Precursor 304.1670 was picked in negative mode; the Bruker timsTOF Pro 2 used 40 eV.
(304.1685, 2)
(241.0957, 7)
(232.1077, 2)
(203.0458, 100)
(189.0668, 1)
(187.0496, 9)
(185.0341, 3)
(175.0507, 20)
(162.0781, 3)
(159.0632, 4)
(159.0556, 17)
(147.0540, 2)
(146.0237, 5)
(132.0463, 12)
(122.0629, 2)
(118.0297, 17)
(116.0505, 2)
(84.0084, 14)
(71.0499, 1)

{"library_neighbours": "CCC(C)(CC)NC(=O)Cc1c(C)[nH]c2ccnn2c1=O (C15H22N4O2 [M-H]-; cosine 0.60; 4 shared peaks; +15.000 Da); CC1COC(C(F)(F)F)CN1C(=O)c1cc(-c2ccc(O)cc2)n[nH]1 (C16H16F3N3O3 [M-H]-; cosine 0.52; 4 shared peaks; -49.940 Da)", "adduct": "[M-H]-", "neutral_mass": "305.1739", "candidate_formulas": "C16H23N3O3 (+1.1 ppm), C14H28NO4P (-4.3 ppm), C10H24N7O2P (+4.5 ppm), C16H26ClF2N (+6.9 ppm), C14H22F3N3O (+9.1 ppm); 16 CHNOPSFCl formulas within 10 ppm", "formula": "C16H23N3O3", "smiles": "CN(C)C(=O)Nc1cccc(C(=O)N2CC(O)C(C)(C)C2)c1"}
